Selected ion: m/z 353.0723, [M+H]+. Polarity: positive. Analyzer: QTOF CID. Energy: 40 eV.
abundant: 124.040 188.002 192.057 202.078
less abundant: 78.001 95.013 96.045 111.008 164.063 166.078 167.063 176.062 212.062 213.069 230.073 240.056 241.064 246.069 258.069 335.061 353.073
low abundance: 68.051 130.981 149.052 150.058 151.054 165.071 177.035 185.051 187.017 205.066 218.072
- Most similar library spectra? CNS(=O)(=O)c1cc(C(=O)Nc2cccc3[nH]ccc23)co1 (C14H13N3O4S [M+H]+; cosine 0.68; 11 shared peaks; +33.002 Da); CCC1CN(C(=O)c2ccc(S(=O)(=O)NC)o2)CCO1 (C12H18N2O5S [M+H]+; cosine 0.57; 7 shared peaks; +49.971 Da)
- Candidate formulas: C10H16ClF3N2O6 (+0.4 ppm), C10H20F3N2O2PS2 (-1.6 ppm), C12H18FN2O5PS (-2.2 ppm), C14H13FN4O4S (+2.5 ppm), C10H18F2O9S (+3.0 ppm); 135 CHNOPSFCl formulas within 10 ppm
- So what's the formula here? C14H13FN4O4S
- Precursor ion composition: C14H14FN4O4S+
- Proposed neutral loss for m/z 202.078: C3H5NO4S
- Candidate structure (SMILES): CNS(=O)(=O)c1ccc(C(=O)Nc2nc3cc(F)ccc3n2C)o1
